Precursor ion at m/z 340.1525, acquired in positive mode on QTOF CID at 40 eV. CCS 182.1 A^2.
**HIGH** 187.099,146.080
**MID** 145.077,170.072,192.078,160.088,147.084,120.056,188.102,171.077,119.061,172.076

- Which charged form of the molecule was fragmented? [M+H]+
- Which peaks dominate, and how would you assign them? 192.078 C9H10N3O2+; 187.099 C10H11N4+; 170.072 C10H8N3+; 160.088 C9H10N3+; 145.077 C9H9N2+
- Assign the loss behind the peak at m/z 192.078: C7H8N4
- Suggest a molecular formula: C16H17N7O2
- rdbe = 12
- What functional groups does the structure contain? aniline nitrogen; nitro; pyridine; pyrazole
- SMILES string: Cc1cc2c(N3CC(Nc4ncc([N+](=O)[O-])cc4C)C3)nccn2n1
